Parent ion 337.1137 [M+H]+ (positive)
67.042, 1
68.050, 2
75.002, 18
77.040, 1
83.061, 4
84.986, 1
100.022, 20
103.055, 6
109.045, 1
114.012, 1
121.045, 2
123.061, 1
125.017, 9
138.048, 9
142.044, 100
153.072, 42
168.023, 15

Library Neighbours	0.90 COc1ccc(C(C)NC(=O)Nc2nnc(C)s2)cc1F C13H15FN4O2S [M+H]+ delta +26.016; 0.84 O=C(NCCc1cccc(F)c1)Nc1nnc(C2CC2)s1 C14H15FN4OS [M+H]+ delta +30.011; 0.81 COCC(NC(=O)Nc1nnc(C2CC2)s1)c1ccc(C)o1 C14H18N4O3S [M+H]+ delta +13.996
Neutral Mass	336.1056
Formula	C15H17FN4O2S
Groups	methoxy, urea, benzene ring, aryl fluoride
Smiles	COc1ccc(C(C)NC(=O)Nc2nnc(C3CC3)s2)cc1F
Instrument	Bruker timsTOF Pro 2
Collision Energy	40 eV
Ccs	181.6
